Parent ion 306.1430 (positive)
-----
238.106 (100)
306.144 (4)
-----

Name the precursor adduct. [M+H]+. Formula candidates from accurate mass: C13H18F3N3O2 (+2.0 ppm), C11H15N9O2 (+2.8 ppm), C12H23ClF3NO2 (-4.0 ppm), C11H23N5OS2 (+4.3 ppm), C8H19ClF3N7 (+4.8 ppm); 26 CHNOPSFCl formulas within 10 ppm. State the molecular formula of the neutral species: C13H18F3N3O2. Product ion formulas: 238.106 C10H15F3NO2+. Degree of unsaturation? 5. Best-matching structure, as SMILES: O=C(COCC(F)(F)F)N1CCCCC1Cn1cccn1. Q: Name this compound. 1-{2-[(1H-pyrazol-1-yl)methyl]piperidin-1-yl}-2-(2,2,2-trifluoroethoxy)ethan-1-one. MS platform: Bruker timsTOF Pro 2. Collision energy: 20 eV. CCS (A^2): 161.3.
